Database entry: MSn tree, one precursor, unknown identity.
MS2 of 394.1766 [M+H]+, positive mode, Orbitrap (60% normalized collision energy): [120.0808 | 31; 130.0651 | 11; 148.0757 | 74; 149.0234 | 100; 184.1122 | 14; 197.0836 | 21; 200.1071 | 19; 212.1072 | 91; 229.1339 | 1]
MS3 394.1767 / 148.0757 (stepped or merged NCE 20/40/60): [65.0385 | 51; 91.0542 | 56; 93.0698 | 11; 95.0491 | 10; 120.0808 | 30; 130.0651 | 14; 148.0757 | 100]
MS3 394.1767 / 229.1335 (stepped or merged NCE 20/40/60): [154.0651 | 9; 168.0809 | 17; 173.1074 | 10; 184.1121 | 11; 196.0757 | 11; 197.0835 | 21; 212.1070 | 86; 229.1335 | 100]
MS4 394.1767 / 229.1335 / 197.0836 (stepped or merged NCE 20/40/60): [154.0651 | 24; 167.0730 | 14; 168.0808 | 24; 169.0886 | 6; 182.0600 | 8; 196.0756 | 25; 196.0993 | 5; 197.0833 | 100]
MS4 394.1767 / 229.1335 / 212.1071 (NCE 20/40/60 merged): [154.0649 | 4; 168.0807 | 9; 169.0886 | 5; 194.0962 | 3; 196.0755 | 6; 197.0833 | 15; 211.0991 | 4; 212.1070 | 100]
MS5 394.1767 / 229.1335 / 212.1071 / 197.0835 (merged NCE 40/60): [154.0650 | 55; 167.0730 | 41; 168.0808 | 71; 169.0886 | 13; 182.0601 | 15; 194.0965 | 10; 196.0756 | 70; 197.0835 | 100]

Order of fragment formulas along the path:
C22H24N3O4+, minus C13H14N2O3 gives C9H10NO+
C22H24N3O4+, minus C8H7NO3 gives C14H17N2O+, minus CH6N gives C13H11NO+
C22H24N3O4+, minus C8H7NO3 gives C14H17N2O+, minus H3N gives C14H14NO+, minus CH3 gives C13H11NO+
formula	C22H23N3O4
smiles	Cc1ccc2c(c1)C(=O)NC1(CCN(C(=O)c3ccc4c(c3)OCO4)CC1)N2C
